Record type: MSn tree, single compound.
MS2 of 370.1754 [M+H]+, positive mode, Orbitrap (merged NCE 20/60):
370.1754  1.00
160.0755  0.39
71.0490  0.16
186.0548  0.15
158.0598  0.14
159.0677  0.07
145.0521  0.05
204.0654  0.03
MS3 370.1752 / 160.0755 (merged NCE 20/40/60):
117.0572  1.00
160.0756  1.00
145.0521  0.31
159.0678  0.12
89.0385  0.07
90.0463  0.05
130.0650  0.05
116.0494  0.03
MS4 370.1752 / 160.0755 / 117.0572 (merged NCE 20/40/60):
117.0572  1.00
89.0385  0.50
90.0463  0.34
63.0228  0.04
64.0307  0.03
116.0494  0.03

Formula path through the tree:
C20H24N3O4+, minus C10H14N2O3 gives C10H10NO+, minus C2H3O gives C8H7N+
What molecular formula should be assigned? C20H23N3O4. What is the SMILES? COc1ccc2nccc(C(=O)N3CCN(C(=O)C4CCCO4)CC3)c2c1.
